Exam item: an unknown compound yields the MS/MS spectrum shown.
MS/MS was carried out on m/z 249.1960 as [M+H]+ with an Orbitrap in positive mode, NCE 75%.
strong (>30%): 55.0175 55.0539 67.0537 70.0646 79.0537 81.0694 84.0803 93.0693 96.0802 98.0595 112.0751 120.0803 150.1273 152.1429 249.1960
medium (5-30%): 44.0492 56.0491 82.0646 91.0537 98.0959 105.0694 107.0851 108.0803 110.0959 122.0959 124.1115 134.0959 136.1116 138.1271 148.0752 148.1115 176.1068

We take [M+H]+, so the intact neutral weighs 249.1960 - 1.0073 = 248.1887 Da.
Within 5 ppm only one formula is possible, C15H24N2O, with an error of -0.6 ppm and RDBE 5.
My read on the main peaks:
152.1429 C10H18N+, loss of C5H7NO
150.1273 C10H16N+, loss of C5H9NO
120.0803 C8H10N+, loss of C7H15NO
96.0802 C6H10N+, loss of C9H15NO
84.0803 C5H10N+, loss of C10H15NO; tetrahydropyridinium (piperidine type)
70.0646 C4H8N+, loss of C11H17NO
67.0537 C5H7+, loss of C10H18N2O
55.0539 C4H7+, loss of C11H18N2O
55.0175 C3H3O+, loss of C12H22N2
Substructure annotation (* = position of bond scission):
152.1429 *CC1CCCN2CCCC(*)C12
150.1273 *CC1CCCN2CCCC(*)C12
55.0175 *CCC(*)=O
Conclusion: Sophoridine, C15H24N2O, O=C1CCCC2C3CCCN4CCCC(CN12)C34.
Isomeric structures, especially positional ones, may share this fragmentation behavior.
